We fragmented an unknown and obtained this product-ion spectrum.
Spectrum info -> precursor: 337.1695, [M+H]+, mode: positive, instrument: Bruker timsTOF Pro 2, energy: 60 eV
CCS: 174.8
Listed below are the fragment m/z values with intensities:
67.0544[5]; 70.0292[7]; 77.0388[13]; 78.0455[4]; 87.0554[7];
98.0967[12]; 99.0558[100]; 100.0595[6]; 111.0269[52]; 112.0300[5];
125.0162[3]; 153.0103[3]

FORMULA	C16H24N4O2S
SMILES	CC(NC(=O)N1CCC(CN2CCNC2=O)CC1)c1ccsc1
